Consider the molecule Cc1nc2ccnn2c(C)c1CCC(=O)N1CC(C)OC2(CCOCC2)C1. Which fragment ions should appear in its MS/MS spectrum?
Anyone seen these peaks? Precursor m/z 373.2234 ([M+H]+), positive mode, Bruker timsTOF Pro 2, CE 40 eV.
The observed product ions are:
97.065 [11]
124.112 [2]
136.112 [2]
154.123 [14]
160.088 [100]
162.067 [6]
162.103 [3]
172.134 [20]
202.098 [46]
204.113 [3]
220.109 [8]
259.157 [3]
277.167 [8]
343.214 [3]
355.214 [9]
373.225 [33]
